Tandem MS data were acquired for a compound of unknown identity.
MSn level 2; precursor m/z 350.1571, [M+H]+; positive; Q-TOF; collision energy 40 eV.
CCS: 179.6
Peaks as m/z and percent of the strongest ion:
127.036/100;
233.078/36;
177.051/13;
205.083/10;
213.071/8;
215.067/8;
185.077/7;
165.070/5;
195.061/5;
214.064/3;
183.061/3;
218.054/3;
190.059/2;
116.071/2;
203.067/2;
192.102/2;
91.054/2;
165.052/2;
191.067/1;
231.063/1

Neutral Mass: 349.1489
Precursor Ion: C19H22F2NO3+
Fragments: 233.078 C14H11F2O+, 215.067 C14H9F2+, 213.071 C14H10FO+, 205.083 C13H11F2+, 195.061 C14H8F+, 185.077 C13H10F+, 127.036 C7H5F2+
Formula: C19H21F2NO3
Rdbe: 9
Groups: alcohol; tertiary amine; benzene ring; pyrrolidine; aryl fluoride
Smiles: OCC1CC(O)CN1Cc1cccc(OCc2ccc(F)cc2F)c1
